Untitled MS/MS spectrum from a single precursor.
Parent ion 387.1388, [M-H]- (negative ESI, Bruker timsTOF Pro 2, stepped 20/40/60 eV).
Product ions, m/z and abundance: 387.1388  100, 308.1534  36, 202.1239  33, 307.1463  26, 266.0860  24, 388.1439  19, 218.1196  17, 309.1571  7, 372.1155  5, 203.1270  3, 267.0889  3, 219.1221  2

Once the [M-H]- adduct is accounted for, M = 387.1388 + 1.0073 = 388.1461 Da.
How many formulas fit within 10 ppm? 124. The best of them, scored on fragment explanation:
C11H23F6N4O2P -0.5 ppm, 89%
C20H24N2O4S +1.0 ppm, 89%
C17H25FN2O5S -1.9 ppm, 89%
Coverage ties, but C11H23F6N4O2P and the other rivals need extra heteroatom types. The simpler C20H24N2O4S is right (+1.0 ppm; RDBE 10).
Interpreting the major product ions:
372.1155 C19H20N2O4S-, loss of a methyl radical (CH3)
266.0860 C13H16NO3S-, loss of C7H7NO
202.1239 C13H16NO-, loss of C7H7NO3S
Substructure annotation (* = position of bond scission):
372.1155 *Oc1ccccc1NS(=O)(=O)c1ccc(C(=O)N2CCCCCC2)cc1
266.0860 *S(=O)(=O)c1ccc(C(=O)N2CCCCCC2)cc1
202.1239 *c1ccc(C(=O)N2CCCCCC2)cc1
The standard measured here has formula C20H24N2O4S and structure COc1ccccc1NS(=O)(=O)c1ccc(C(=O)N2CCCCCC2)cc1.
